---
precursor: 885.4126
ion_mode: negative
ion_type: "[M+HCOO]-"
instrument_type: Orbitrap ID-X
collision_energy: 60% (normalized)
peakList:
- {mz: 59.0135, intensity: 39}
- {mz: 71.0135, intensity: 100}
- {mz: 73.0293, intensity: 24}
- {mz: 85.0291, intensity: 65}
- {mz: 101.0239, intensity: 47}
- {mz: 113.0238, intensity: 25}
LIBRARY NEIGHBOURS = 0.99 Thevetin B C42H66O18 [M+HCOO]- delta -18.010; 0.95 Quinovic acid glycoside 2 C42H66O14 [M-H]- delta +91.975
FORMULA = C42H64O17
FRAGMENTS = 113.0238 C5H5O3-, 101.0239 C4H5O3-, 85.0291 C4H5O2-, 73.0293 C3H5O2-, 71.0135 C3H3O2-, 59.0135 C2H3O2-
DIAGNOSTIC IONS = 113.0238 = hexuronic-acid or hexose ring fragment; 59.0135 = acetate or sugar cross-ring ion
RDBE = 11
SMILES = COC1CC(OC2CCC3(C)C(CCC45CCC(C6=CC(=O)OC6)C(C)(CCC43)C5=O)C2)OC(C)C1OC1OC(COC2OC(CO)C(O)C(O)C2O)C(O)C(O)C1O
MAIN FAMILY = Apocynaceae
